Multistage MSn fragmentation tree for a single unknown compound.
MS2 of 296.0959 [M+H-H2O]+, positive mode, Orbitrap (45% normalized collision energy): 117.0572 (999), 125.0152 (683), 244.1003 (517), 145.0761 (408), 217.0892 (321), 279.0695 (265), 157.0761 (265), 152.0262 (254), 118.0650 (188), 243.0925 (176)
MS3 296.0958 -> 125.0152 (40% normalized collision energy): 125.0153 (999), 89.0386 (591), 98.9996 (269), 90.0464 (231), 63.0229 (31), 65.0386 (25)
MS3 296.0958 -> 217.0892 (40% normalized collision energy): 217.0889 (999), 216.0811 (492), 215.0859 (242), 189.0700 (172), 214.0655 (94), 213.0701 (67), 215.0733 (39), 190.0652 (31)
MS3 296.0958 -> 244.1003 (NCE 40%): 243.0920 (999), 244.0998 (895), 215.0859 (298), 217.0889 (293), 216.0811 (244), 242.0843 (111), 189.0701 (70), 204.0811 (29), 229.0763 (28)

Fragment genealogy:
C17H15ClN3+ -(C10H9N3)-> C7H6Cl+
C17H15ClN3+ -(ClH3N)-> C17H12N2+
From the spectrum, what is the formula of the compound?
C17H16ClN3O
Chemical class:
Diphenylmethanes
Give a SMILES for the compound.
NCC(O)(c1ccc(Cl)cc1)c1ccc(-c2cn[nH]c2)cc1
